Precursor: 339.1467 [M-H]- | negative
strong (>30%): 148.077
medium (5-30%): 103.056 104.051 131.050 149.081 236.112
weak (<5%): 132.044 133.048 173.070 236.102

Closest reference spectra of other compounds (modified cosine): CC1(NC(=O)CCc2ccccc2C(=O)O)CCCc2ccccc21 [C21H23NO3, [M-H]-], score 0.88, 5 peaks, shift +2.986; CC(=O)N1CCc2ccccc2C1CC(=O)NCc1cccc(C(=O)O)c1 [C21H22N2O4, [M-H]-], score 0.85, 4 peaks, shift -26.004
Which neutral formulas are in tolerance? C18H20N4O3 (+1.3 ppm), C18H28O2S2 (+2.7 ppm), C11H17FN10O2 (+5.8 ppm), C14H26ClFN2O4 (-7.5 ppm); 51 CHNOPSFCl formulas within 10 ppm
Which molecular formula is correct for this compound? C18H20N4O3
Fragmentation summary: 236.112 C16H14NO-; 148.077 C9H10NO-; 131.050 C9H7O-; 104.051 C7H6N-; 103.056 C8H7-
What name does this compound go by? N-[carbamoyl(phenyl)methyl]-3-(carbamoylamino)-3-phenylpropanamide
Suggested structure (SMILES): NC(=O)NC(CC(=O)NC(C(N)=O)c1ccccc1)c1ccccc1
Instrument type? Bruker timsTOF Pro 2
Energy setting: 40 eV
CCS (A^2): 182.5
